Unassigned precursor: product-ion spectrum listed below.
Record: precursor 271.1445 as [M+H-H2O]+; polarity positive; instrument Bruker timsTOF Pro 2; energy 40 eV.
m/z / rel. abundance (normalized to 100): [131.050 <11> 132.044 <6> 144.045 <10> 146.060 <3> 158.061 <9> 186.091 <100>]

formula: C16H20N2O3
name: N-cyclopropyl-1-[2-(2-hydroxyphenyl)acetyl]pyrrolidine-2-carboxamide
smiles: O=C(NC1CC1)C1CCCN1C(=O)Cc1ccccc1O
